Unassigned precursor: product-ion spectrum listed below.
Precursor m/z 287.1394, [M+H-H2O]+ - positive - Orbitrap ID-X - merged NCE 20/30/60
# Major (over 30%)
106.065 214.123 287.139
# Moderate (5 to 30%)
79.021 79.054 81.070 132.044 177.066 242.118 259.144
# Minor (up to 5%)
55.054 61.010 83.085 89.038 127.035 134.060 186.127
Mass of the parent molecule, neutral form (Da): 304.1423
Note: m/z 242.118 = C15H16NO2+
Predicted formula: C16H20N2O4
From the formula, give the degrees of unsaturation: 8
Which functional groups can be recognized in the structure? carboxylic acid; amide; benzene ring
Candidate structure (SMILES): NC(=O)Cc1ccc(NC(=O)C2CCCC(C(=O)O)C2)cc1
